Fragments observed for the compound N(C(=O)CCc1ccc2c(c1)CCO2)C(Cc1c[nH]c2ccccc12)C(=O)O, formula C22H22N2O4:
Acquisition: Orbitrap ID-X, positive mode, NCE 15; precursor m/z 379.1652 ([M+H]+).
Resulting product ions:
DOMINANT (over 30%) at m/z 188.0703 [C11H10NO2+],205.0968 [C11H13N2O2+].
INTERMEDIATE (5 to 30%) at m/z 133.0647 [C9H9O+],159.0915 [C10H11N2+],333.1592 [C21H21N2O2+],379.1646 [C22H23N2O4+].
MINOR (up to 5%) at m/z 130.0651 [C9H8N+],361.1536 [C22H21N2O3+].
